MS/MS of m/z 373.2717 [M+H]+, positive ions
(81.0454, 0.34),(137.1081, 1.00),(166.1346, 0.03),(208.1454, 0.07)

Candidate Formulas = C22H35F3O (+1.1 ppm), C20H32N6O (+1.8 ppm), C17H36N6OS (-7.3 ppm), C21H37FO4 (-8.5 ppm), C20H37FN2OS (+9.0 ppm); 19 CHNOPSFCl formulas within 10 ppm
Formula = C20H32N6O
Fragments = 208.1454 C11H18N3O+; 137.1081 C8H13N2+; 81.0454 C4H5N2+
Groups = lactam; secondary amine; pyrazole
Smiles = c1(CNCC2CC(=O)N(C)C2c2c(C)nn(C)c2C)cnn(CC(C)C)c1
Instrument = Bruker timsTOF Pro 2
Collision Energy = stepped 20/40/60 eV
Ccs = 196.6
